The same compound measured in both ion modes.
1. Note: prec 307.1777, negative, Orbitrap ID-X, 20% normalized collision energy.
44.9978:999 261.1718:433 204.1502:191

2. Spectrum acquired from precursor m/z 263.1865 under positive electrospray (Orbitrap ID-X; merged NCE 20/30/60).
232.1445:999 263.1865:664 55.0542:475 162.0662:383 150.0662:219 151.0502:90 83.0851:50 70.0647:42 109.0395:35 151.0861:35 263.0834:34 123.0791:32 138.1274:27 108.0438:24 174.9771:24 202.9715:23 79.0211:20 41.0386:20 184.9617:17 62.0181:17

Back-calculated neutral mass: 262.1795 from 307.1777 as [M+HCOO]-; 262.1792 from 263.1865 as [M+H]+.
What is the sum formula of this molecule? C14H22N4O. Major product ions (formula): from the [M+HCOO]- precursor, 261.1718 C14H21N4O-; 204.1502 C12H18N3-. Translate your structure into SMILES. Cc1cc(NC(=O)NC)cnc1N1CCCCC1C.
